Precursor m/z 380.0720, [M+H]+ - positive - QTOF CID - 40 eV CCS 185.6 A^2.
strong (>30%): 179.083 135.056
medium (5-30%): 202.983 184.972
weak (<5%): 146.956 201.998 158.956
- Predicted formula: C15H18BrN5O2
- Compound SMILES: CC1Cc2c(C(=O)N3CC(n4cc(Br)cn4)C3)n[nH]c2C(C)O1
